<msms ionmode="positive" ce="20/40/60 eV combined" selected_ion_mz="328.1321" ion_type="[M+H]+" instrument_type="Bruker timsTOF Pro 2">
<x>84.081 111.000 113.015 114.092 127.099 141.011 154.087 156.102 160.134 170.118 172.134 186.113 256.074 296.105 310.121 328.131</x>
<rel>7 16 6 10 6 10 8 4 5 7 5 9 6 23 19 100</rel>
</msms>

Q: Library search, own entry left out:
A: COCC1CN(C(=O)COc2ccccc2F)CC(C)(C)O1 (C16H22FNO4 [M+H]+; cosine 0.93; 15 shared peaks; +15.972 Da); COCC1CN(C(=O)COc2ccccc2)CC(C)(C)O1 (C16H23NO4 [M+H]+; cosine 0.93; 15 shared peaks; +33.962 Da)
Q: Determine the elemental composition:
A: C16H22ClNO4
Q: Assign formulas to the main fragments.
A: 310.121 C16H21ClNO3+, 296.105 C15H19ClNO3+, 111.000 C6H4Cl+
Q: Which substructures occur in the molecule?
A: amide; methoxy; benzene ring; morpholine; aryl chloride
Q: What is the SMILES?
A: CC1(C)CN(C(=O)COc2ccc(Cl)cc2)CC(COC)O1
Q: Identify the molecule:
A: 2-(4-chlorophenoxy)-1-[6-(methoxymethyl)-2,2-dimethylmorpholin-4-yl]ethan-1-one
